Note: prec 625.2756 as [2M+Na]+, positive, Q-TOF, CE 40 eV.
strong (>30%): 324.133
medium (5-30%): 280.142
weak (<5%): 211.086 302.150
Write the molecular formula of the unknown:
C16H19N3O3
The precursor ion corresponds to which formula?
C32H38N6NaO6+
Formula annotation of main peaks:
324.133 C16H19N3NaO3+, 280.142 C15H19N3NaO+
Any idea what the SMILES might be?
CCCc1nn(C2CCN(c3ccc(C)cc3)C2=O)c(=O)o1
